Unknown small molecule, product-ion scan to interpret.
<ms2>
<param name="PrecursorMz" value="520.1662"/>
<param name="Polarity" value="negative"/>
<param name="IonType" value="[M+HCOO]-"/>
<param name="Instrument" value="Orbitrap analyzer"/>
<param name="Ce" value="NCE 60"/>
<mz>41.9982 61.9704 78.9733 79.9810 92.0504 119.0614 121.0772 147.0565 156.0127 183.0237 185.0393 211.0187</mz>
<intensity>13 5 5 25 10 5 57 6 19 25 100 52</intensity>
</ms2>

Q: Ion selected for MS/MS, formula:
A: C26H26N5O5S-
Q: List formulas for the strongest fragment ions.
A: 185.0393 C7H9N2O2S-, 183.0237 C7H7N2O2S-, 121.0772 C7H9N2-
Q: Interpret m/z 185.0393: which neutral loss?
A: C19H17N3O3
Q: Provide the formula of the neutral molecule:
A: C25H25N5O3S
Q: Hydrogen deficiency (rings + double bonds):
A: 16
Q: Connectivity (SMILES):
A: NS(=O)(=O)c1cccc(CNC(=O)NCc2cn(Cc3ccccc3)nc2-c2ccccc2)c1
